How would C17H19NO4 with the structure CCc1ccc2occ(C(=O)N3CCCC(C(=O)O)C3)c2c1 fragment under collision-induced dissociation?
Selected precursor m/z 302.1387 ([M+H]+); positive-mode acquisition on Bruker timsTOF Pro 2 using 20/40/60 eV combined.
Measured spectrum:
{302.139, 0.108} (C17H20NO4+), {284.129, 0.042} (C17H18NO3+), {173.061, 1.000} (C11H9O2+), {158.037, 0.024} (C10H6O2+), {130.042, 0.079} (C9H6O+), {117.071, 0.022} (C9H9+), {115.055, 0.074} (C9H7+), {102.047, 0.026} (C8H6+), {91.055, 0.041} (C7H7+)
